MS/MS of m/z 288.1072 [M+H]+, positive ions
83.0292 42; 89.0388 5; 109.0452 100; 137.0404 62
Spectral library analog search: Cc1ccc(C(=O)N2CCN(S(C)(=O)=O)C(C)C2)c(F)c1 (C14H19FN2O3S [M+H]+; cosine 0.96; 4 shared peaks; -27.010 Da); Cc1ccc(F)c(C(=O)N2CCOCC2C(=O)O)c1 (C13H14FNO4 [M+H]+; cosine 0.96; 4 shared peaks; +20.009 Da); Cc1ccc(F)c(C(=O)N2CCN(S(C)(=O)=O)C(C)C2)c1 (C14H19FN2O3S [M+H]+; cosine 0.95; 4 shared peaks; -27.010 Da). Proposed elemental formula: C13H18FNO3S. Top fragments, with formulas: 137.0404 C8H6FO+; 109.0452 C7H6F+; 89.0388 C7H5+. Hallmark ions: 109.0452 = fluorobenzyl. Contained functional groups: amide; sulfone; benzene ring; aryl fluoride. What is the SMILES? Cc1ccc(C(=O)NCC(C)(C)S(C)(=O)=O)c(F)c1. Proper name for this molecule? 2-fluoro-N-(2-methanesulfonyl-2-methylpropyl)-4-methylbenzamide. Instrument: Bruker timsTOF Pro 2. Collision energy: 60 eV. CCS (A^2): 159.3.
